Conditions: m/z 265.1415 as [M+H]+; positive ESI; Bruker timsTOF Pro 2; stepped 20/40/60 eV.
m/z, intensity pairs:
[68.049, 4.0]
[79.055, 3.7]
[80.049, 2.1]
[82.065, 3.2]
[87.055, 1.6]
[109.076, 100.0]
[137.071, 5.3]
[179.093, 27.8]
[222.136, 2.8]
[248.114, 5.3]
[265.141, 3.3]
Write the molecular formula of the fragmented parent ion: C11H17N6O2+. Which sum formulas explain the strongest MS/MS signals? 248.114 C11H14N5O2+; 179.093 C8H11N4O+; 109.076 C6H9N2+. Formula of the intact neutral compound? C11H16N6O2. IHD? 7. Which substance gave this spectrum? (1-{5-[(3,5-dimethyl-1H-pyrazol-1-yl)methyl]-1,2,4-oxadiazol-3-yl}ethyl)urea. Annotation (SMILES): Cc1cc(C)n(Cc2nc(C(C)NC(N)=O)no2)n1.
